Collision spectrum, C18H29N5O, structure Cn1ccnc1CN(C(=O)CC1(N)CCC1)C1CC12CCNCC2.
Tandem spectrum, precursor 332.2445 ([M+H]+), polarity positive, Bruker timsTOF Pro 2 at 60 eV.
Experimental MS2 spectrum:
```
70.0666	37 C4H8N+,
79.0549	28 C6H7+,
81.0697	34 C6H9+,
83.0616	32 C4H7N2+,
84.0810	38 C5H10N+,
91.0546	40 C7H7+,
92.0487	26 C6H6N+,
95.0609	999 C5H7N2+,
96.0808	59 C6H10N+,
105.0701	26,
110.0963	105 C7H12N+,
112.1121	32 C7H14N+,
122.0981	24 C8H12N+,
123.0905	23 C7H11N2+,
126.1272	22
```
CCS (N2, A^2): 180.4
